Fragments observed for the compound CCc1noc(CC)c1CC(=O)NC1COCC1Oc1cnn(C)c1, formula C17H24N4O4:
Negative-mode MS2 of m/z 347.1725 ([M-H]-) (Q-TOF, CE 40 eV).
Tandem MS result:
m/z 81.0344 (I=999);
m/z 83.0499 (I=526);
m/z 94.0296 (I=87);
m/z 97.0407 (I=755);
m/z 110.0617 (I=64);
m/z 122.0617 (I=85);
m/z 138.0927 (I=153);
m/z 208.0725 (I=98)
Collision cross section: 178.8
